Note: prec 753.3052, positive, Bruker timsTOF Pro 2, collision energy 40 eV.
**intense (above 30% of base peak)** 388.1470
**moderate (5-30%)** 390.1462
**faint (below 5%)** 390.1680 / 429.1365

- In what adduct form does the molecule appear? [2M+Na]+
- What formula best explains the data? C18H24FN3O2S
